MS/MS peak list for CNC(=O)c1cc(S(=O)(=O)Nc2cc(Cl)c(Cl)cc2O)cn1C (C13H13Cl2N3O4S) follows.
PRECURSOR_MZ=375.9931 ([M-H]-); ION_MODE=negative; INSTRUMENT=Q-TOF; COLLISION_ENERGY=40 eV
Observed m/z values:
M/Z = 80.050 109.076 122.049 137.072 201.033
INTENSITY = 7 7 3 100 56
label = [C5H6N-] [C6H9N2-] - [C7H9N2O-] [C7H9N2O3S-]
CCS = 170.1
